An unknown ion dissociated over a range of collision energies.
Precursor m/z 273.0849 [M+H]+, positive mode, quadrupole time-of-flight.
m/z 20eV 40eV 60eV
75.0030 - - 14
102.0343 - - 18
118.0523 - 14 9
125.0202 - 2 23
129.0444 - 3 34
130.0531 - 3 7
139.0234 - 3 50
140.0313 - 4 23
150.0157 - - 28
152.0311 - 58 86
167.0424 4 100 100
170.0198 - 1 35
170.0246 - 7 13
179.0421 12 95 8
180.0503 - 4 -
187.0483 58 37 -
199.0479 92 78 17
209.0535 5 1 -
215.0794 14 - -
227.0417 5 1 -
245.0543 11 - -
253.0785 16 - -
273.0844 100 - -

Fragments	253.0785 C12H11F2N2O2+; 245.0543 C10H8F3N2O2+; 215.0794 C10H10F3N2+; 199.0479 C9H6F3N2+; 187.0483 C8H6F3N2+; 170.0246 C10H4NO2+; 152.0311 C8H4F2N+; 129.0444 C8H5N2+
Formula	C12H11F3N2O2
Smiles	CCOCC(=O)Nc1ccc(C#N)c(C(F)(F)F)c1
